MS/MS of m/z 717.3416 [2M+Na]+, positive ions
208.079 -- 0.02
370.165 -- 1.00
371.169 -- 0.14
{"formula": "C17H22FN5O2", "fragments": "370.165 C17H22FN5NaO2+", "instrument": "Bruker timsTOF Pro 2", "collision_energy": "stepped 20/40/60 eV", "ccs": "273.5"}
